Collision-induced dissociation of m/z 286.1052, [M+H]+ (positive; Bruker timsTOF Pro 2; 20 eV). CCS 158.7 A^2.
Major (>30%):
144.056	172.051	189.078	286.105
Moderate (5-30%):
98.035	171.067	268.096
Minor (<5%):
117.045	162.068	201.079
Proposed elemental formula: C12H11N7O2
Structure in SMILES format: O=C(NCc1n[nH]c(=O)[nH]1)c1cccc(-n2cccn2)n1
